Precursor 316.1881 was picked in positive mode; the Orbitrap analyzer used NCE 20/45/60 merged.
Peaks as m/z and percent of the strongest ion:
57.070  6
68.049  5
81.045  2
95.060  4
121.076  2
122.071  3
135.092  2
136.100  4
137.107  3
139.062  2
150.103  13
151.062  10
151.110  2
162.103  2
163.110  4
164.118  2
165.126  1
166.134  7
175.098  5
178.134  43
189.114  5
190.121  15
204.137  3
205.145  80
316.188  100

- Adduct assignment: [M+H]+
- Based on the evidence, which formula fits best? C15H21N7O
- Putative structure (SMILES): CN(Cc1nnc2n1CCNC2=O)c1ccnc(C(C)(C)C)n1
